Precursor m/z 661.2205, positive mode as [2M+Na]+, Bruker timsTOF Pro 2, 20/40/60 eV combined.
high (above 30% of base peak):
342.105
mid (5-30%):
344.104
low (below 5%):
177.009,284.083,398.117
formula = C16H18FN3OS
rdbe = 9
smiles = Cc1nc(CNC(=O)N(Cc2ccccc2F)C2CC2)cs1
name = 1-cyclopropyl-1-[(2-fluorophenyl)methyl]-3-[(2-methyl-1,3-thiazol-4-yl)methyl]urea
